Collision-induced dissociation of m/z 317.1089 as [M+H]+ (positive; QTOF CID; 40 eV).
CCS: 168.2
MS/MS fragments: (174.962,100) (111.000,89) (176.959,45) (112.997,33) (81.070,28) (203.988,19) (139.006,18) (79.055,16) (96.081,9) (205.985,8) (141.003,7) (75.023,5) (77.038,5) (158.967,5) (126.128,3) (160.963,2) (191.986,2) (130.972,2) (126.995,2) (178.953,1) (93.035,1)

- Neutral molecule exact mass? 316.1012
- Ion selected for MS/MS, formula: C14H22ClN2O2S+
- What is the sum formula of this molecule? C14H21ClN2O2S
- Does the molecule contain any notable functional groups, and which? tertiary amine, sulfonamide, benzene ring, aryl chloride
- Deduced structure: CN(C)C1(CNS(=O)(=O)c2ccccc2Cl)CCCC1
- Name: 2-chloro-N-{[1-(dimethylamino)cyclopentyl]methyl}benzene-1-sulfonamide
